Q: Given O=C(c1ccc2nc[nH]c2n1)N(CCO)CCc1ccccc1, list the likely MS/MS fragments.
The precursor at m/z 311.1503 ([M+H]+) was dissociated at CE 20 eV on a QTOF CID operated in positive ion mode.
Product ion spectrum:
105.0702:18 146.0352:6 148.1127:100 164.0455:8 189.0774:7 293.1406:39 311.1512:21
